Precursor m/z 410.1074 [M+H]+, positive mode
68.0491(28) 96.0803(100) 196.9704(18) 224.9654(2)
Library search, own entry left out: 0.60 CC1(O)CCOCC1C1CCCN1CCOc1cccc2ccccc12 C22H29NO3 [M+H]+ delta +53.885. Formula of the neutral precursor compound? C18H24BrN3O3. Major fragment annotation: 196.9704 C7H6BrN2+; 96.0803 C6H10N+; 68.0491 C4H6N+. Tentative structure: CC(C)(C)OC(=O)N1C2CCC(C2)C1C(=O)Nc1ccc(Br)cc1N. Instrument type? Orbitrap ID-X. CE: NCE 60.
